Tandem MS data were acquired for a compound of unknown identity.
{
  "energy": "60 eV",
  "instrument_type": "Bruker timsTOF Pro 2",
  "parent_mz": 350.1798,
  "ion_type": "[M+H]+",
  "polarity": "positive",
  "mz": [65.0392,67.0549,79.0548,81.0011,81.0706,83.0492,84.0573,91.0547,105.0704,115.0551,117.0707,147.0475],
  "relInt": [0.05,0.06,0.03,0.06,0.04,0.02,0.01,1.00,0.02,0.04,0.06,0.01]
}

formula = C19H27NO3S
smiles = CS(=O)(=O)CC1(CC(=O)NCC2(Cc3ccccc3)CCC2)CC1
